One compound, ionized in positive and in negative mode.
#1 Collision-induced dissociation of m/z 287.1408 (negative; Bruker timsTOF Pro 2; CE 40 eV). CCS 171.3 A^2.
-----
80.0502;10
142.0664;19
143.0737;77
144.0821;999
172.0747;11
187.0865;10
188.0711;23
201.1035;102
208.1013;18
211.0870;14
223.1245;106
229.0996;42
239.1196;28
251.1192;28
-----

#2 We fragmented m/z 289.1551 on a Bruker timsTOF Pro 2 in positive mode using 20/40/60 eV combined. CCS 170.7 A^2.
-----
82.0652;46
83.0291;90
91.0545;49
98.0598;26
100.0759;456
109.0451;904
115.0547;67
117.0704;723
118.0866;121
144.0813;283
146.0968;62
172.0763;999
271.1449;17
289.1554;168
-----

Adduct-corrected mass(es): 288.1481 from 287.1408 as [M-H]-; 288.1478 from 289.1551 as [M+H]+.
Composition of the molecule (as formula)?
C16H20N2O3
Fragment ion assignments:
from the [M-H]- precursor, 229.0996 C13H13N2O2-, 223.1245 C15H15N2-, 201.1035 C12H13N2O-, 144.0821 C10H10N-, 143.0737 C10H9N-
Identify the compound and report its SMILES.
Cc1ccc2[nH]c(C(=O)N3CC(O)CC3CO)cc2c1C
